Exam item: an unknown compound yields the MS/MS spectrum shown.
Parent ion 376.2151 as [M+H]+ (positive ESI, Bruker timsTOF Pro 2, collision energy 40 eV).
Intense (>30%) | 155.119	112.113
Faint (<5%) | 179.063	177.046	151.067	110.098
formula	C19H26FN5O2
smiles	Cc1cc(-c2noc(C(C)NC(=O)NCC3CCN(C)CC3)n2)ccc1F
